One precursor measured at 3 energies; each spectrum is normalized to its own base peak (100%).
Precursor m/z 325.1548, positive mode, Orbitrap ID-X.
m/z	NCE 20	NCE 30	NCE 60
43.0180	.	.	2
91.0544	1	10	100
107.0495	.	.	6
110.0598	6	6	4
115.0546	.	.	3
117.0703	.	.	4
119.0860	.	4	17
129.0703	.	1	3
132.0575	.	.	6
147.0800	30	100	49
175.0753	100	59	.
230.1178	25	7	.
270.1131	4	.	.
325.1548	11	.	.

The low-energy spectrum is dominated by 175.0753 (C11H11O2+), the high-energy spectrum by 91.0544 (C7H7+).
- Ion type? [M+H]+
- Which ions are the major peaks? 230.1178 C14H16NO2+; 175.0753 C11H11O2+; 147.0800 C10H11O+; 119.0860 C9H11+; 91.0544 C7H7+
- Which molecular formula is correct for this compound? C19H20N2O3
- 2D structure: COc1ccccc1C1(C(=O)N2CC(Oc3ccncc3)C2)CC1
- Proposed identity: 4-({1-[1-(2-methoxyphenyl)cyclopropanecarbonyl]azetidin-3-yl}oxy)pyridine
